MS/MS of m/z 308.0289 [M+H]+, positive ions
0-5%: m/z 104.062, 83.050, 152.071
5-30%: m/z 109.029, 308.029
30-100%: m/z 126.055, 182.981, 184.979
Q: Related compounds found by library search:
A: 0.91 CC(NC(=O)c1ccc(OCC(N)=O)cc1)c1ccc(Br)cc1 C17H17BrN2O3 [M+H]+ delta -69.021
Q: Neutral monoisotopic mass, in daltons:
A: 307.0208
Q: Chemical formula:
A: C14H14BrNO2
Q: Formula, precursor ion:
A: C14H15BrNO2+
Q: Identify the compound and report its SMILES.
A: Cc1occc1C(=O)NC(C)c1ccccc1Br
Q: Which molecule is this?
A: N-[1-(2-bromophenyl)ethyl]-2-methylfuran-3-carboxamide
Q: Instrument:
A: Bruker timsTOF Pro 2
Q: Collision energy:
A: 20 eV
Q: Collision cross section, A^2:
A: 157.8
